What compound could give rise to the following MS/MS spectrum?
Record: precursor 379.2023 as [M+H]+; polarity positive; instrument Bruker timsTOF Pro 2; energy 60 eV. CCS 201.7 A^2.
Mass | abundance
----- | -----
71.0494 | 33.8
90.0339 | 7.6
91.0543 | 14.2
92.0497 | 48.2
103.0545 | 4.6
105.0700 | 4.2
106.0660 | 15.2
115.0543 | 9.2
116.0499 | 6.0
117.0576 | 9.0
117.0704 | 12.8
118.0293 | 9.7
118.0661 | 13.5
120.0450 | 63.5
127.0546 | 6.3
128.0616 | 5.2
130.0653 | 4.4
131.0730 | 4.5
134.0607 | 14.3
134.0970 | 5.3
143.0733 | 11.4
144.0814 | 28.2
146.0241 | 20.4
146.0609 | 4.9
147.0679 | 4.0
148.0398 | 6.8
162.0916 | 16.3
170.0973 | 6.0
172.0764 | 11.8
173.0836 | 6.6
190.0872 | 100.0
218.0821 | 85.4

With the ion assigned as [M+H]+, the free molecule has mass 379.2023 - 1.0073 = 378.1950.
My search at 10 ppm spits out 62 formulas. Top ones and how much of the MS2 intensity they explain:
C16H26N8OS 0.0 ppm, 100%
C20H27FN2O4 -1.2 ppm, 100%
C23H26N2O3 +1.8 ppm, 100%
Candidate C23H26N2O3 preferred (+1.8 ppm, RDBE 12); candidates such as C16H26N8OS achieve the same coverage only with more heteroatom kinds.
Candidate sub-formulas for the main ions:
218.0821 C12H12NO3+, loss of C11H15N
190.0872 C11H12NO2+, loss of C12H15NO
162.0916 C10H12NO+, loss of C13H15NO2
146.0241 C8H4NO2+, loss of C15H23NO
144.0814 C10H10N+, loss of C13H17NO3
120.0450 C7H6NO+, loss of C16H21NO2
106.0660 C7H8N+, loss of C16H19NO3
92.0497 C6H6N+, loss of C17H21NO3
71.0494 C4H7O+, loss of C19H20N2O2
Annotation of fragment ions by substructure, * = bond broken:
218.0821 *C(=O)c1cccc(NC(=O)C2CCCO2)c1
190.0872 *c1cccc(NC(=O)C2CCCO2)c1
146.0241 *C(=O)Nc1cccc(C(*)=O)c1
92.0497 *Nc1cccc(*)c1
Matched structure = N-[3-(6,8-dimethyl-1,2,3,4-tetrahydroisoquinoline-2-carbonyl)phenyl]oxolane-2-carboxamide, C23H26N2O3, Cc1cc(C)c2c(c1)CCN(C(=O)c1cccc(NC(=O)C3CCCO3)c1)C2
